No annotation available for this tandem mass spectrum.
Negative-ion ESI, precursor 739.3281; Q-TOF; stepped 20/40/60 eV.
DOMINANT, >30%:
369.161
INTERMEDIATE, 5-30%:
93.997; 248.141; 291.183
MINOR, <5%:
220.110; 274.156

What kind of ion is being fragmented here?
[2M-H]-
Monoisotopic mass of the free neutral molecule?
370.1675
Which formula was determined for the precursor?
C32H51N8O8S2-
From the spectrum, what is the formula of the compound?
C16H26N4O4S
How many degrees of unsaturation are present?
6
Groups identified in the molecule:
amide; sulfonamide; piperazine; pyrazole
Proposed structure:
CC1Cc2c(C(=O)N3CCN(S(C)(=O)=O)C(C)(C)C3)n[nH]c2C(C)O1
